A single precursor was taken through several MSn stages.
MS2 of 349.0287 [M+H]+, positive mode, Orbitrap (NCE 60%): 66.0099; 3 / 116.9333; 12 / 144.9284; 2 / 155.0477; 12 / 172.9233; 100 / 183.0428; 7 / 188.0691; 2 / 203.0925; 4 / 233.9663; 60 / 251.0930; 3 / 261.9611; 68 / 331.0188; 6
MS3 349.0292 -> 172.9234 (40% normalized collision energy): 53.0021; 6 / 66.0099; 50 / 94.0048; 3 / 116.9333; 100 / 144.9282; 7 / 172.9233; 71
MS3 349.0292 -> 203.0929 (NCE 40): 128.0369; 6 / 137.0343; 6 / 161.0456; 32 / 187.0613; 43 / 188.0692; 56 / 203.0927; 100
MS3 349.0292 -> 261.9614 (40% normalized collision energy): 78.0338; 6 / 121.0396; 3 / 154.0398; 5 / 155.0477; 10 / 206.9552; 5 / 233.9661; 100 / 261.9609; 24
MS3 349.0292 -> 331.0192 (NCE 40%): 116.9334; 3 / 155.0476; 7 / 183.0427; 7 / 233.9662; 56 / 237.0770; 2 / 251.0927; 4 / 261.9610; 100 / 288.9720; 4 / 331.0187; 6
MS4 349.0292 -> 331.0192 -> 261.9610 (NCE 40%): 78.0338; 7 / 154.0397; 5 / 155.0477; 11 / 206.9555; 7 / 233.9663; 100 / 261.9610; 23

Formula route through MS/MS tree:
C14H14BrN4O2+ -(C9H12N4)-> C5H2BrO2+
C14H14BrN4O2+ -(C4H3BrO)-> C10H11N4O+
C14H14BrN4O2+ -(H2O)-> C14H12BrN4O+
Formula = C14H13BrN4O2
Name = 5-BROMO-N-[2-(PROPAN-2-YL)-[1,2,4]TRIAZOLO[1,5-A]PYRIDIN-8-YL]FURAN-2-CARBOXAMIDE
Smiles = C(C)(C)c1nc2c(NC(=O)c3ccc(Br)o3)cccn2n1
